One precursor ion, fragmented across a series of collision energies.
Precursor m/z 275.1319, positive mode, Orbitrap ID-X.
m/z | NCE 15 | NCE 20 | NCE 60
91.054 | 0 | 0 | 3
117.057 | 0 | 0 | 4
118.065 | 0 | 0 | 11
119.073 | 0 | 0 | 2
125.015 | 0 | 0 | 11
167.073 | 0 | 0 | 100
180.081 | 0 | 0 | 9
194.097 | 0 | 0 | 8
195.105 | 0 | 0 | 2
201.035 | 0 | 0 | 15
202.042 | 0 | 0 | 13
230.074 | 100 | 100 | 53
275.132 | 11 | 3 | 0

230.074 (C14H13ClN+) is most intense at low collision energy but is overtaken by 167.073 (C12H9N+) at high collision energy.
Which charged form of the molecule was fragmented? [M+H]+. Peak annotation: 230.074 C14H13ClN+, 202.042 C12H9ClN+, 201.035 C12H8ClN+, 167.073 C12H9N+, 125.015 C7H6Cl+, 118.065 C8H8N+. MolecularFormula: C16H19ClN2. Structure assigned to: Dexchlorpheniramine. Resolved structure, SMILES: CN(C)CCC(c1ccc(Cl)cc1)c1ccccn1.
